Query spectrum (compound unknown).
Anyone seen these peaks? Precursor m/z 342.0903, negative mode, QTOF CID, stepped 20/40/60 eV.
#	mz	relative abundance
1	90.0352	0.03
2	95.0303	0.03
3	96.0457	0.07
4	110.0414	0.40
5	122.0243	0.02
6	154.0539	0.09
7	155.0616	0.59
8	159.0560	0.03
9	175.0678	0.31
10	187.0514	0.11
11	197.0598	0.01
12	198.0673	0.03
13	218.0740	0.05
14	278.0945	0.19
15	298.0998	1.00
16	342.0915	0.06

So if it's [M-H]-, the molecule itself is 342.0903 + 1.0073 = 343.0976 Da.
Of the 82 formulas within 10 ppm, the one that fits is C17H14FN3O4 (+2.2 ppm, RDBE 12).
With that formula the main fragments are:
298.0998 C16H13FN3O2-, loss of carbon dioxide (CO2)
218.0740 C11H9FN3O-, loss of C6H4O3
187.0514 C10H7N2O2-, loss of C7H6FNO2
175.0678 C10H8FN2-, loss of C7H5NO4
155.0616 C10H7N2-, loss of C7H6FNO4
96.0457 C5H6NO-, loss of C12H7FN2O3
Give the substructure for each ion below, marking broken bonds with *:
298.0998 *c1ccc(CNC(=O)c2cnn(-c3ccccc3F)c2C)o1
218.0740 *NC(=O)c1cnn(-c2ccccc2F)c1C
175.0678 *c1cnn(-c2ccccc2F)c1C
155.0616 *c1ccccc1-n1ncc(*)c1C
The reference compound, Cc1c(C(=O)NCc2ccc(C(=O)O)o2)cnn1-c1ccccc1F, has the formula C17H14FN3O4.
